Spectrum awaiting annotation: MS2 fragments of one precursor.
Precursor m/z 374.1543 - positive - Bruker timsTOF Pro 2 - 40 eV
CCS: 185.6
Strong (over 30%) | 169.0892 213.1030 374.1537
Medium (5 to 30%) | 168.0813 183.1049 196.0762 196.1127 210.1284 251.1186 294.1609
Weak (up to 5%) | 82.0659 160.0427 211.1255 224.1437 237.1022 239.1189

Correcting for [M+H]+, the parent compound comes out at 374.1543 - 1.0073 = 373.1470 Da.
formula_candidates=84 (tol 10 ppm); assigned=C19H23N3O3S; error=+2.7 ppm; rdbe=10
Explaining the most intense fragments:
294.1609 C18H20N3O+, loss of CH4O2S
251.1186 C16H15N2O+, loss of C3H9NO2S
213.1030 C13H13N2O+, loss of C6H11NO2S
196.0762 C13H10NO+, loss of C6H14N2O2S
168.0813 C12H10N+, loss of C7H14N2O3S
Identified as CS(=O)(=O)N1CCC(NC(=O)c2cc(C3CC3)nc3ccccc23)CC1 (molecular formula C19H23N3O3S).
